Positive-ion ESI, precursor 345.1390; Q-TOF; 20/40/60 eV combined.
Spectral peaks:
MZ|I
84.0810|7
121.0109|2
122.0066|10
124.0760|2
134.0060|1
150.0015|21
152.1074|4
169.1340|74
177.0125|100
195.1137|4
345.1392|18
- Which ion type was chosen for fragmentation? [M+H]+
- Peaks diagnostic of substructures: 84.0810 = tetrahydropyridinium (piperidine type)
- Deduce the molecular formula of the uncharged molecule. C17H20N4O2S
- Which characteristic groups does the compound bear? amide; lactam; piperidine; thiophene; pyrazole
- Canonical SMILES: O=C(c1c[nH]nc1-c1ccsc1)N1CCC(N2CCCC2=O)CC1
- Compound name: 1-{1-[3-(thiophen-3-yl)-1H-pyrazole-4-carbonyl]piperidin-4-yl}pyrrolidin-2-one
